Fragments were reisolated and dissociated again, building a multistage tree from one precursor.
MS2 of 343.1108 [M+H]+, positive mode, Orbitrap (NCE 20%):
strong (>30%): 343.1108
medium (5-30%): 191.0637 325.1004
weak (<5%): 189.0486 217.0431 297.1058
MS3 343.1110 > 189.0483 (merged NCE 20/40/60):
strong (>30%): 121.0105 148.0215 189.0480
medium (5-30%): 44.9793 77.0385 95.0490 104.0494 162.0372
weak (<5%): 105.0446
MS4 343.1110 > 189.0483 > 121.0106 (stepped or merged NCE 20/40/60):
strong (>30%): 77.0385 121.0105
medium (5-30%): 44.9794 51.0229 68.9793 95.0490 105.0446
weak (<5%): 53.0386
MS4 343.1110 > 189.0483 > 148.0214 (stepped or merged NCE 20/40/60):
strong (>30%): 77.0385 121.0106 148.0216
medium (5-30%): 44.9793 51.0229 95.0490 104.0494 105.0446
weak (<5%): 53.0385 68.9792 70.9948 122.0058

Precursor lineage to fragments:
C18H19N2O3S+ -(C8H10O3)-> C10H9N2S+ -(C2H3N)-> C8H6NS+
So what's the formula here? C18H18N2O3S
Annotated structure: Cc1nc(-c2ccc(NC(=O)C3CC=CCC3C(=O)O)cc2)cs1
